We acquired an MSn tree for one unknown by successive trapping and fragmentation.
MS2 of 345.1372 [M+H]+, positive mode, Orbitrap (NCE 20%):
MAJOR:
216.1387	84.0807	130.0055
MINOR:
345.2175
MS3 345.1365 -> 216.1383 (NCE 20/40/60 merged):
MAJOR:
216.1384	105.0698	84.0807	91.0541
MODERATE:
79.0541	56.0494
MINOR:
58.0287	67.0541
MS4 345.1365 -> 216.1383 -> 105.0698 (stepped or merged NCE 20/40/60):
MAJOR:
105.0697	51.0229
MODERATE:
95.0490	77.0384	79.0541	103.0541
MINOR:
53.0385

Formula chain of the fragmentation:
C19H22ClN2O2+ -(C5H4ClNO)-> C14H18NO+ -(C6H9NO)-> C8H9+
{"formula": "C19H21ClN2O2", "smiles": "O=C(CCc1ccccc1)N1CCC(Oc2ccncc2Cl)CC1"}
